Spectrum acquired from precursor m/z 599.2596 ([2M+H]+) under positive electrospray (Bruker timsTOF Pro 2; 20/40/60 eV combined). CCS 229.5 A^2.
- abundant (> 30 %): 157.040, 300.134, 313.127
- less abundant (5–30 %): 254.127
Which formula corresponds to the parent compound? C16H17N3O3. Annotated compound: 6-methyl-1-(quinoxaline-6-carbonyl)piperidine-3-carboxylic acid. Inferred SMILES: CC1CCC(C(=O)O)CN1C(=O)c1ccc2nccnc2c1.
